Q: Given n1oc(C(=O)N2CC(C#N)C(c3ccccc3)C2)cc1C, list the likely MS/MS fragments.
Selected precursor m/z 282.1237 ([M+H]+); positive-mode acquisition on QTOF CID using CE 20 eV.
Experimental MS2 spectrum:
* 82.029 / 167 (C4H4NO+)
* 105.034 / 37
* 110.024 / 104 (C5H4NO2+)
* 127.051 / 33 (C5H7N2O2+)
* 129.070 / 152 (C10H9+)
* 139.051 / 92 (C6H7N2O2+)
* 143.073 / 36 (C10H9N+)
* 144.081 / 41 (C10H10N+)
* 156.081 / 216 (C11H10N+)
* 170.060 / 26 (C11H8NO+)
* 173.108 / 25 (C11H13N2+)
* 199.087 / 180 (C12H11N2O+)
* 241.098 / 28 (C14H13N2O2+)
* 282.124 / 1000 (C16H16N3O2+)
CCS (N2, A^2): 169.8
